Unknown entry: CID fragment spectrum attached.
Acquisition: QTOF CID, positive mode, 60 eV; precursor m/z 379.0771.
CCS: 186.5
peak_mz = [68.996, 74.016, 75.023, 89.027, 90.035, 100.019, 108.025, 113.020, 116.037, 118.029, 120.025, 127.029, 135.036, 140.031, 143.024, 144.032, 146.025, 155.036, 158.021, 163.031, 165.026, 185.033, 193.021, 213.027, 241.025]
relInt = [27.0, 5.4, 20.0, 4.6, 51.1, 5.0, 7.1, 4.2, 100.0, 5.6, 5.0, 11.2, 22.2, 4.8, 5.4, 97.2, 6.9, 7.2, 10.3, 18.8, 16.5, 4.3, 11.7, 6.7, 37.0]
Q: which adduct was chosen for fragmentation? [M+H]+. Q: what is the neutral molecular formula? C15H9F3N6O3. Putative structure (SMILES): Cc1nc(Cc2noc(-c3ccc(-c4noc(C(F)(F)F)n4)cc3)n2)no1.
